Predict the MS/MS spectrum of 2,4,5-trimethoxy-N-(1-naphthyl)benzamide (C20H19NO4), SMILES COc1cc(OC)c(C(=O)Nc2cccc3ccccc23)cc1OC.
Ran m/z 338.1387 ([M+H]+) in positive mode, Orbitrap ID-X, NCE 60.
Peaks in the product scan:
above 30% of base peak: m/z 195.065
5-30%: m/z 155.070,152.047,151.039,123.044,95.049,79.054
